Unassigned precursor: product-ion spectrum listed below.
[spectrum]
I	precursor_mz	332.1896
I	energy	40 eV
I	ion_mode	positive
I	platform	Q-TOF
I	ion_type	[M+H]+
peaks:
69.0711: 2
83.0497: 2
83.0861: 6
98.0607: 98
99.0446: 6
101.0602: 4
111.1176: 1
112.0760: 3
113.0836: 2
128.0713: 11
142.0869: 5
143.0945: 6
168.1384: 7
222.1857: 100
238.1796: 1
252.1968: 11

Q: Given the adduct [M+H]+, what is the neutral mass? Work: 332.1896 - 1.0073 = 331.1823 Da.
25 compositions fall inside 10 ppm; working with C16H29NO4S (+1.8 ppm; RDBE 3).
Going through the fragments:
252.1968 C15H26NO2+, loss of CH4O2S
222.1857 C14H24NO+, loss of C2H6O3S
168.1384 C10H18NO+, loss of C6H12O3S
143.0945 C7H13NO2+, loss of C9H17O2S
128.0713 C6H10NO2+, loss of C10H20O2S
98.0607 C5H8NO+, loss of C11H22O3S
83.0861 C6H11+, loss of C10H19NO4S
Parts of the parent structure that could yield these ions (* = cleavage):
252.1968 *C1(C(=O)NCC2(C)CCCCCC2)CCOCC1
168.1384 *C(=O)NCC1(C)CCCCCC1
143.0945 *CNC(=O)C1(*)CCOCC1
128.0713 *NC(=O)C1(*)CCOCC1
ID: CC1(CNC(=O)C2(S(C)(=O)=O)CCOCC2)CCCCCC1  FORMULA: C16H29NO4S
